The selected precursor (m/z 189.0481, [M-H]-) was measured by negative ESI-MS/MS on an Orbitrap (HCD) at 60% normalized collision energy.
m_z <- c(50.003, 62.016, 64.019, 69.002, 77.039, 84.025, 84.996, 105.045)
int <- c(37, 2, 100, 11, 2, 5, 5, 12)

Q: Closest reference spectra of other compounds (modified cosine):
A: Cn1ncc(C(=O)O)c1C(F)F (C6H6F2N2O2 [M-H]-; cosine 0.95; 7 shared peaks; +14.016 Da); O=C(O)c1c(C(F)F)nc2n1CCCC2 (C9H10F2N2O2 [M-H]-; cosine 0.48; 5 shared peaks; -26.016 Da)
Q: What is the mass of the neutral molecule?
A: 190.0554
Q: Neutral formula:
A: C7H8F2N2O2
Q: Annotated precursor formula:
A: C7H7F2N2O2-
Q: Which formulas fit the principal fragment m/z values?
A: 105.045 C6H5N2-
Q: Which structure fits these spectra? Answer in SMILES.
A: Cc1nn(C)c(C(F)F)c1C(=O)O
Q: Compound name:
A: 5-(difluoromethyl)-1,3-dimethyl-1H-pyrazole-4-carboxylic acid
